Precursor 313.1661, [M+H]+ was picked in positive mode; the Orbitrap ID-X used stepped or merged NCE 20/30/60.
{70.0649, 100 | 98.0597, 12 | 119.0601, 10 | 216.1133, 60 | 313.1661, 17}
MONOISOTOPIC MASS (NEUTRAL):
312.1586
Molecular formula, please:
C17H20N4O2
Top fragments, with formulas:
216.1133 C12H14N3O+; 119.0601 C7H7N2+; 98.0597 C5H8NO+; 70.0649 C4H8N+
Loss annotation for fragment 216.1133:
C5H7NO
Candidate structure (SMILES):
c1(CC)cc(=O)nc(-c2cccc(NC(=O)C3CCCN3)c2)[nH]1
